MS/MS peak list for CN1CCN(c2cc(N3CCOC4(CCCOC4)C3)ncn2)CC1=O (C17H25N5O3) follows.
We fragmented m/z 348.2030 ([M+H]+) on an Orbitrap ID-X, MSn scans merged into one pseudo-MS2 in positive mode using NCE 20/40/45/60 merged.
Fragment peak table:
m/z|I(rel)|label
43.0179|28|C2H3O+
58.0651|99|C3H8N+
69.0698|46|C5H9+
70.0650|91|C4H8N+
79.0541|56|C6H7+
97.0647|399|C6H9O+
136.0869|25|C7H10N3+
149.0821|86|C7H9N4+
163.0978|125|C8H11N4+
177.0771|22|C8H9N4O+
179.0928|34|C8H11N4O+
193.1084|54|C9H13N4O+
234.1350|223|C11H16N5O+
236.1507|27|C11H18N5O+
263.1503|167|C13H19N4O2+
264.1455|130|C12H18N5O2+
277.1660|452|C14H21N4O2+
291.1819|25|C15H23N4O2+
320.2083|41|C16H26N5O2+
348.2023|999|C17H26N5O3+
